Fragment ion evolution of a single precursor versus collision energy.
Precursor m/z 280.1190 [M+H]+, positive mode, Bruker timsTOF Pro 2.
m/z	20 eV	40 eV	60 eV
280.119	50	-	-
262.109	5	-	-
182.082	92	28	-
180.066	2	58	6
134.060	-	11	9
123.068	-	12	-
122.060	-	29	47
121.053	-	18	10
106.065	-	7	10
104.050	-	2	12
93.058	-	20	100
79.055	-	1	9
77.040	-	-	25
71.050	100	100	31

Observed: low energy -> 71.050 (C4H7O+) base peak; high energy -> 93.058 (C6H7N+) base peak.
Fragments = 182.082 C9H12NO3+, 180.066 C9H10NO3+, 134.060 C8H8NO+, 123.068 C7H9NO+, 122.060 C7H8NO+, 121.053 C7H7NO+, 106.065 C7H8N+, 104.050 C7H6N+
Formula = C14H17NO5
Smiles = O(CC(=O)O)c1ccc(NC(=O)C2CCCO2)c(C)c1
